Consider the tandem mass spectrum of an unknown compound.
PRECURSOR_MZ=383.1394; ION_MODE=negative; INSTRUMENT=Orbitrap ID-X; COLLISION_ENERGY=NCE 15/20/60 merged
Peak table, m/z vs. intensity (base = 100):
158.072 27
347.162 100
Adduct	[M+Cl]-
Formula	C19H20N6O
Smiles	O=C(Nc1ccc(-c2cnc[nH]2)cc1)C1CCN(c2cnccn2)CC1
